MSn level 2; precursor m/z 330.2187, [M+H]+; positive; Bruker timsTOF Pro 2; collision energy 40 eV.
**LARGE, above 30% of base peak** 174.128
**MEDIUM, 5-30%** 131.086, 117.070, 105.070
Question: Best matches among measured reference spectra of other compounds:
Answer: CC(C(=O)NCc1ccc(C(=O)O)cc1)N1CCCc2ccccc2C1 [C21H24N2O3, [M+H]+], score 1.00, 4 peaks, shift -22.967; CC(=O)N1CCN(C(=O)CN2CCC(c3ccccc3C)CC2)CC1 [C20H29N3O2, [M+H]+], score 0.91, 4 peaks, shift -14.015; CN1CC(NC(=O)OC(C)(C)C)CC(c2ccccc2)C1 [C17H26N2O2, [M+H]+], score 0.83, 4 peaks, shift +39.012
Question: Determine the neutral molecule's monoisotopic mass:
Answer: 329.2103
Question: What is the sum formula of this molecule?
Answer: C19H27N3O2
Question: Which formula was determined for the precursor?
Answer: C19H28N3O2+
Question: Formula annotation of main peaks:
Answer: 174.128 C12H16N+, 131.086 C10H11+, 117.070 C9H9+, 105.070 C8H9+
Question: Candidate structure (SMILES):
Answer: CC(C(=O)N1CCCC(C(N)=O)C1)N1CCCc2ccccc2C1
